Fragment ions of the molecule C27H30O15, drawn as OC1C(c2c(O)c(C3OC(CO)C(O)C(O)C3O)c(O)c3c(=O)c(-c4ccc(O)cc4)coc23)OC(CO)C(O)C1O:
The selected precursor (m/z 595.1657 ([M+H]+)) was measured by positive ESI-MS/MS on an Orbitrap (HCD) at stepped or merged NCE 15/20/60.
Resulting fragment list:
457.1132	100	C23H21O10+
295.0606	45	C17H11O5+
325.0712	42	C18H13O6+
307.0606	37	C18H11O5+
475.1238	28	C23H23O11+
409.0924	27	C22H17O8+
379.0817	26	C21H15O7+
427.1036	26	C22H19O9+
321.0761	25	C19H13O5+
337.0708	24	C19H13O6+
355.0813	23	C19H15O7+
481.1132	21	C25H21O10+
